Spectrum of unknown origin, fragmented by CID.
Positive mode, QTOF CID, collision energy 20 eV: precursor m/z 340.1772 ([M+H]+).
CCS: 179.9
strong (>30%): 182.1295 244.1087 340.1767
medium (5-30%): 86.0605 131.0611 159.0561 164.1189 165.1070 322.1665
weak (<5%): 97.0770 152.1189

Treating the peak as [M+H]+ leaves a neutral of 340.1772 - 1.0073 = 339.1699 Da.
The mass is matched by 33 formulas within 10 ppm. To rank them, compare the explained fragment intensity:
C9H23FN9O2P +0.8 ppm, 100%
C13H21F4N5O +5.0 ppm, 98%
C16H20F3N5 +8.4 ppm, 98%
C18H21N5O2 +1.2 ppm, 97%
C13H22ClN9 +3.7 ppm, 95%
Fragments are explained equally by C18H21N5O2 and C9H23FN9O2P; identified formula C18H21N5O2 (+1.2 ppm, RDBE 11).
Assign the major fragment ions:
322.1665 C18H20N5O+, loss of water (H2O)
244.1087 C13H14N3O2+, loss of C5H8N2
182.1295 C9H16N3O+, loss of C9H6N2O
164.1189 C9H14N3+, loss of C9H8N2O2
159.0561 C9H7N2O+, loss of C9H15N3O
131.0611 C8H7N2+, loss of C10H15N3O2
97.0770 C5H9N2+, loss of C13H13N3O2
86.0605 C4H8NO+, loss of C14H14N4O
Possible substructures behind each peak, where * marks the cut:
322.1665 *CCC(NC(=O)Cc1ccc2[nH]ncc2c1)C(*)c1cnn(C)c1C
244.1087 *C1OCCC1NC(=O)Cc1ccc2[nH]ncc2c1
182.1295 *NC1CCOC1c1cnn(C)c1C
159.0561 *C(=O)Cc1ccc2[nH]ncc2c1
What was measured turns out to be C1(c2cnn(C)c2C)OCCC1NC(=O)Cc1ccc2[nH]ncc2c1, i.e. C18H21N5O2.
